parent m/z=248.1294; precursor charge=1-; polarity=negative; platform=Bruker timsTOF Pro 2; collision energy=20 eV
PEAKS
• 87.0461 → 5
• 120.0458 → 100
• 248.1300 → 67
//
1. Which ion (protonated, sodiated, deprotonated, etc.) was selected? [M-H]-
2. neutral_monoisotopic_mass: 249.1365
3. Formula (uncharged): C14H19NO3
4. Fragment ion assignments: 120.0458 C7H6NO-, 87.0461 C4H7O2-
5. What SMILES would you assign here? CC(C)(NC(=O)c1ccccc1)C(C)(C)C(=O)O
6. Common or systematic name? 2,2,3-trimethyl-3-(phenylformamido)butanoic acid
